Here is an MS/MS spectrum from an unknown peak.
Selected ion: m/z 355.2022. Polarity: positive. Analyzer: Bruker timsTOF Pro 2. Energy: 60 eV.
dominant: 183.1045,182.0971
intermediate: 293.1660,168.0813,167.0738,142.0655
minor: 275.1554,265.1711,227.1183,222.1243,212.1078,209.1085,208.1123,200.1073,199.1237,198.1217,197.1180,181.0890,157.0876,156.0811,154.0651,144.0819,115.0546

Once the [M+H]+ adduct is accounted for, M = 355.2022 - 1.0073 = 354.1949 Da.
Within 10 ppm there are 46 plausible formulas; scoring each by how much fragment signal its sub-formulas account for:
C21H26N2O3 +1.6 ppm, 97%
C19H23FN6 -5.4 ppm, 90%
C17H22N8O +9.2 ppm, 93%
Fragment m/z 265.1711 (C18H21N2+) is derivable from C21H26N2O3 only; C17H22N8O lacks the atoms for it.
C21H26N2O3 (+1.6 ppm, RDBE 10) gives the best fit to the product ions.
Peak-by-peak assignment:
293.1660 C19H21N2O+, loss of C2H6O2
227.1183 C14H15N2O+, loss of C7H12O2
183.1045 C13H13N+, loss of C8H14NO3
182.0971 C13H12N+, loss of C8H15NO3
168.0813 C12H10N+, loss of C9H17NO3
167.0738 C12H9N+, loss of C9H18NO3
142.0655 C10H8N+, loss of C11H19NO3
Fragmentation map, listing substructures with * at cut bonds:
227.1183 *NC(=O)c1cc(C2CC2)nc2ccc(C)cc12
183.1045 *c1cc(C2CC2)nc2ccc(C)cc12
182.0971 *c1cc(C2CC2)nc2ccc(C)cc12
168.0813 *c1ccc2nc(C3CC3)cc(*)c2c1
This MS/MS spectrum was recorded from COC1(CNC(=O)c2cc(C3CC3)nc3ccc(C)cc23)CCOCC1, which has the formula C21H26N2O3.
